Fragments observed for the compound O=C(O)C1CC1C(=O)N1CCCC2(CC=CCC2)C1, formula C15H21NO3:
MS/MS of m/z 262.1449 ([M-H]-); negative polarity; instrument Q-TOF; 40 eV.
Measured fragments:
84.0465   100% "C4H6NO-"
98.0607   25% "C5H8NO-"
121.1014   20% "C9H13-"
126.0917   43% "C7H12NO-"
162.0923   26% "C10H12NO-"
202.1240   77% "C13H16NO-"
216.1388   40% "C14H18NO-"
262.1447   28% "C15H20NO3-"
